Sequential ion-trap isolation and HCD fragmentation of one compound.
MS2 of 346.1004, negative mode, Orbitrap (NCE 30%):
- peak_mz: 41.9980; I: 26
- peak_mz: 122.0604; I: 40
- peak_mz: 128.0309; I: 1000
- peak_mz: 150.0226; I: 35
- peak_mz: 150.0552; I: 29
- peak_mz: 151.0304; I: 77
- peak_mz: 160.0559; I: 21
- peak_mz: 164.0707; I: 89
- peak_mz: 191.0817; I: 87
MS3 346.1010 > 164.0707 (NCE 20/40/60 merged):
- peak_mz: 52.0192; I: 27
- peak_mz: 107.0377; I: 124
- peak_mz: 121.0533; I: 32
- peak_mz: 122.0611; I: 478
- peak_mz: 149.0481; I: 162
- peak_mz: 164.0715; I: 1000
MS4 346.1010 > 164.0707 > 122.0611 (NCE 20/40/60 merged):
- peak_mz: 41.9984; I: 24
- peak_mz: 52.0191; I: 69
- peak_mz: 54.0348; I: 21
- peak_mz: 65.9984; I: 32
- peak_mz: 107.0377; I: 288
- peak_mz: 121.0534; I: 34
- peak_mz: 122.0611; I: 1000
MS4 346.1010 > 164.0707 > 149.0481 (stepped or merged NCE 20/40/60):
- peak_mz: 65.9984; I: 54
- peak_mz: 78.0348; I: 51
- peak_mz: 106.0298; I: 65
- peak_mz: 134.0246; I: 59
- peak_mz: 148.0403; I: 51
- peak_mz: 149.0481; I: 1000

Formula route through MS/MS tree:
C17H14F2N3O3- -(C8H4F2N2O)-> C9H10NO2- -(C2H2O)-> C7H8NO-
C17H14F2N3O3- -(C8H4F2N2O)-> C9H10NO2- -(CH3)-> C8H7NO2-
PRECURSOR_TYPE: [M-H]-. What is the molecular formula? C17H15F2N3O3. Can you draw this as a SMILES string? Cc1noc(C)c1-c1ccc(CNC(=O)Nc2c(F)cccc2F)o1.
